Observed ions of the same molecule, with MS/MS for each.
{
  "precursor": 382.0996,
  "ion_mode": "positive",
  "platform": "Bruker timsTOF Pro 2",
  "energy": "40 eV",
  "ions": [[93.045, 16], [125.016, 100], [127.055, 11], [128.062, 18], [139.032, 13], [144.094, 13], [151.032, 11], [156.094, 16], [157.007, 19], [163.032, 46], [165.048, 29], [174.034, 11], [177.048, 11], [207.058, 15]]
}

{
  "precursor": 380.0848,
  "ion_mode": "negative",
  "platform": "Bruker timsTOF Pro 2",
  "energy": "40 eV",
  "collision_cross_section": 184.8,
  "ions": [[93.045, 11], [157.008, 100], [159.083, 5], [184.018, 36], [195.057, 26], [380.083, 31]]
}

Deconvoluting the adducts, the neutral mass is 381.0923 from 382.0996 as [M+H]+; 381.0921 from 380.0848 as [M-H]-.
Formula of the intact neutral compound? C17H20ClN3O3S. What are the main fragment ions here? from the [M-H]- precursor, 184.018 C6H6N3O2S-; 157.008 C5H5N2O2S-; 93.045 C5H5N2-. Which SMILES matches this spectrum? NS(=O)(=O)c1cccnc1NCC1(c2cccc(Cl)c2)CCOCC1.
